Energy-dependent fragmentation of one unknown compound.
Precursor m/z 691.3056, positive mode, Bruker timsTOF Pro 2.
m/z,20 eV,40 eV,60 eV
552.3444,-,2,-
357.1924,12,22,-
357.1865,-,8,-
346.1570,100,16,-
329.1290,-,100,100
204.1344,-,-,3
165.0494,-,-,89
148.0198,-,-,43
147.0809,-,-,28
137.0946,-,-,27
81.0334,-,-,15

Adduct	[2M+H]+
Fragments	329.1290 C18H18FN2O3+, 148.0198 C8H3FNO+, 147.0809 C10H11O+, 81.0334 C5H5O+
Formula	C18H20FN3O3
Smiles	N#Cc1c(F)cccc1C(=O)N1CCC(C2OCCC2C(N)=O)CC1
